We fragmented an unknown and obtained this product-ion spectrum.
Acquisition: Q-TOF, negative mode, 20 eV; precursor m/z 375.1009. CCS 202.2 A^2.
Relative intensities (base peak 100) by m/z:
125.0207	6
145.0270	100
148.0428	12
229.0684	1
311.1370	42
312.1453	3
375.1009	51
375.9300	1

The [M-H]- assignment implies a neutral mass of 375.1009 + 1.0073 = 376.1082 Da.
Taking C16H19F3N2O3S from the 135 candidates at 10 ppm (+3.5 ppm error, RDBE 7).
Going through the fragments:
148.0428 C5H10NO2S-, loss of C11H8F3NO
145.0270 C7H4F3-, loss of C9H14N2O3S
125.0207 C7H3F2-, loss of C9H15FN2O3S
Fragment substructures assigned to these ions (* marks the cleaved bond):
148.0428 *S(=O)(=O)NC1CCCC1
145.0270 *c1cccc(C(F)F)c1F
Conclusion: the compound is O=C(c1cccc(C(F)F)c1F)N1CC(S(=O)(=O)NC2CCCC2)C1, formula C16H19F3N2O3S.
